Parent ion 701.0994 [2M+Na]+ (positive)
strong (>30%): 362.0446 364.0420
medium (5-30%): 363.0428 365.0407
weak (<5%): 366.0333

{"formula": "C12H18ClNO6S", "instrument": "Bruker timsTOF Pro 2", "collision_energy": "20 eV", "ccs": "257.0"}
